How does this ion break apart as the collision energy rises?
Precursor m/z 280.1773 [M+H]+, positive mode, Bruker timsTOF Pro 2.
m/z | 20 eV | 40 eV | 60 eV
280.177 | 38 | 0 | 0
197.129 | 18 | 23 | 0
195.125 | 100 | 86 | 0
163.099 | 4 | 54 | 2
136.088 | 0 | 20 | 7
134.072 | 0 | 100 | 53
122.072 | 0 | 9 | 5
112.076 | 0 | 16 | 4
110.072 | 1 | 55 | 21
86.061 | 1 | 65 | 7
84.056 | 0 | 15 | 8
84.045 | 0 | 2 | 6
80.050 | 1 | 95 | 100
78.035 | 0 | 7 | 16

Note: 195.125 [C9H15N4O+] is the top peak at low CE, replaced by 80.050 [C5H6N+] once the energy is high.
Fragments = 197.129 C10H17N2O2+; 195.125 C9H15N4O+; 163.099 C8H11N4+; 136.088 C7H10N3+; 134.072 C7H8N3+; 112.076 C6H10NO+; 110.072 C5H8N3+; 86.061 C4H8NO+
Formula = C13H21N5O2
Smiles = COC1CC(c2nc(C)n[nH]2)N(CC(=O)NC2CC2)C1
Name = N-cyclopropyl-2-[(2S,4R)-4-methoxy-2-(3-methyl-1H-1,2,4-triazol-5-yl)pyrrolidin-1-yl]acetamide
